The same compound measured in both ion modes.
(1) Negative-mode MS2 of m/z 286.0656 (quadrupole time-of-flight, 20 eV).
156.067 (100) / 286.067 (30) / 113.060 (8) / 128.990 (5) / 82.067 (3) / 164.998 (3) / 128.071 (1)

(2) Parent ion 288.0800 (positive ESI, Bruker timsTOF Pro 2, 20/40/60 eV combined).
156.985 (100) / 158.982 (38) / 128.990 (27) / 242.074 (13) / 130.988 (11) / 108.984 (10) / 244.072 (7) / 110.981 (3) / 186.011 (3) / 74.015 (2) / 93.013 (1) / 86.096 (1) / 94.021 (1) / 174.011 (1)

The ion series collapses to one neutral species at 287.0729 from 286.0656 as [M-H]-; 287.0727 from 288.0800 as [M+H]+.
Give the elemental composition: C13H15ClFNO3. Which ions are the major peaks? from the [M+H]+ precursor, 242.074 C12H14ClFNO+; 156.985 C7H3ClFO+; 128.990 C6H3ClF+; 108.984 C6H2Cl+. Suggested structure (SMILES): c1(C(=O)NC(CC(C)C)C(=O)O)c(F)cccc1Cl. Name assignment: (2R)-2-[(2-chloro-6-fluorophenyl)formamido]-4-methylpentanoic acid.
